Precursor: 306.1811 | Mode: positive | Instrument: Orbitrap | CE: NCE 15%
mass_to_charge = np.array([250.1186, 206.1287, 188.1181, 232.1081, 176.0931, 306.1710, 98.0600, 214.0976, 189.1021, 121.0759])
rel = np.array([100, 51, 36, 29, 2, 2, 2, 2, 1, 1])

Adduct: [M+H]+
Formula: C16H23N3O3
Fragments: 250.1186 C12H16N3O3+; 232.1081 C12H14N3O2+; 206.1287 C11H16N3O+; 188.1181 C11H14N3+
Groups: amide; aniline nitrogen; carbamate; benzene ring; pyrrolidine
Smiles: CC(C)(C)OC(=O)N1CCC(C(=O)Nc2ccccc2N)C1
